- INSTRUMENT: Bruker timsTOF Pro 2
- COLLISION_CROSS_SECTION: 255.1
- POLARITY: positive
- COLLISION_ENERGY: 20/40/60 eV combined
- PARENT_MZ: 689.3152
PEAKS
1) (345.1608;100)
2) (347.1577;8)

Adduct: [2M+H]+
Formula: C15H20N8S
Fragments: 345.1608 C15H21N8S+
